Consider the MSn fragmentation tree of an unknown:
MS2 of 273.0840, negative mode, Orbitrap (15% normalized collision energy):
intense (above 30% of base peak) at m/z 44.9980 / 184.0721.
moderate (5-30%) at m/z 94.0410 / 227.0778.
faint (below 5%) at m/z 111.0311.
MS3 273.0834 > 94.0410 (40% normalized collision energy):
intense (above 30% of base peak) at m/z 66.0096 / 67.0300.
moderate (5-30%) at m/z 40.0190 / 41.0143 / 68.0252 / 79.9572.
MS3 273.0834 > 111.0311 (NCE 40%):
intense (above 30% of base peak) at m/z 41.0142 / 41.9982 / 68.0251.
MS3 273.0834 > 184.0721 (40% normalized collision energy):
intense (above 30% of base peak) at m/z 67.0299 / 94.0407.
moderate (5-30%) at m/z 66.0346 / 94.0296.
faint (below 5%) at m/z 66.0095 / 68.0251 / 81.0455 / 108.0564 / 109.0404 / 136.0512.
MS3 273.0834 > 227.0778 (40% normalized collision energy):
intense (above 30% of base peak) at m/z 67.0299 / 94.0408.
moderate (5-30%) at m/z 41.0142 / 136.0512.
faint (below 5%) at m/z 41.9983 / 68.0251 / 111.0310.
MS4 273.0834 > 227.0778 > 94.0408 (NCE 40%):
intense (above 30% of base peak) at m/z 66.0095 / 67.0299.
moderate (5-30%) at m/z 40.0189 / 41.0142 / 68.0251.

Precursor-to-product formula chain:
C9H13N4O6- -(C5H9NO6)-> C4H4N3-
C9H13N4O6- -(C6H10O5)-> C3H3N4O-
C9H13N4O6- -(C2H3NO3)-> C7H10N3O3-
C9H13N4O6- -(CH2O2)-> C8H11N4O4- -(C4H7NO4)-> C4H4N3-
1. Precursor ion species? [M+HCOO]-
2. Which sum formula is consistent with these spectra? C8H12N4O4
3. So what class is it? Organoheterocyclic compounds > Triazines > Triazinones
4. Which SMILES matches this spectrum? Nc1ncn(C2CC(O)C(CO)O2)c(=O)n1
5. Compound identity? Decitabine
